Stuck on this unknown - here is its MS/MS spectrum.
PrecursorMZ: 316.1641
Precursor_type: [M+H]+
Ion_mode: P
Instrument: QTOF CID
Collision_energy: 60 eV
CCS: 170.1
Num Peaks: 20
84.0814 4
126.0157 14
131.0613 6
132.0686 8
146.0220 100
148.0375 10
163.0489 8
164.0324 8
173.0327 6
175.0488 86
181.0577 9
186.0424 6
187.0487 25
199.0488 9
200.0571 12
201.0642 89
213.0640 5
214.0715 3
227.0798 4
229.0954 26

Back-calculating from [M+H]+, 316.1641 - 1.0073 yields a neutral mass of 315.1568 Da.
32 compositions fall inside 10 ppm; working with C15H20F3N3O (+3.1 ppm; RDBE 6).
The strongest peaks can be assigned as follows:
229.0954 C11H12F3N2+, loss of C4H9NO
201.0642 C9H8F3N2+, loss of C6H13NO
187.0487 C8H6F3N2+, loss of C7H15NO
175.0488 C7H6F3N2+, loss of C8H15NO
146.0220 C6H3F3N+, loss of C9H18N2O
Product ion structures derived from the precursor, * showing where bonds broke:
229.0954 *C1CCCN(c2cc(C(F)(F)F)ccn2)C1
146.0220 *c1cc(C(F)(F)F)ccn1
The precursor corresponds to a C15H20F3N3O species with structure CC(C)C(=O)NC1CCCN(c2cc(C(F)(F)F)ccn2)C1.
